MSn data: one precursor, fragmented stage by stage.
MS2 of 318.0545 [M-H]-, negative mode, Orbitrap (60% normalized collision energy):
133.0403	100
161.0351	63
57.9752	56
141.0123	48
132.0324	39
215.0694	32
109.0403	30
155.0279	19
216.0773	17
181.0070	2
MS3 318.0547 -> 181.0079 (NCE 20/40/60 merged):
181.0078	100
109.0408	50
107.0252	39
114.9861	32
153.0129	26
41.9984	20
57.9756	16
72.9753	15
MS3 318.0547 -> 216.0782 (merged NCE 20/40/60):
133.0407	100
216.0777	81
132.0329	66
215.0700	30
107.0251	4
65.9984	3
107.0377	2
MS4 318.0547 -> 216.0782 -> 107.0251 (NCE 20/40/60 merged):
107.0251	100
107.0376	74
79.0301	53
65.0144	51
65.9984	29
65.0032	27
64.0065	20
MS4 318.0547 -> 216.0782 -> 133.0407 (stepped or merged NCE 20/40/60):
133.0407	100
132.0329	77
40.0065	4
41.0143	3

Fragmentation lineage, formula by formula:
C14H12N3O4S- -(C7H7NO2)-> C7H5N2O2S-
FORMULA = C14H13N3O4S
SMILES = Cc1cc(=O)nc(SCC(=O)Nc2ccc3c(c2)OCO3)[nH]1
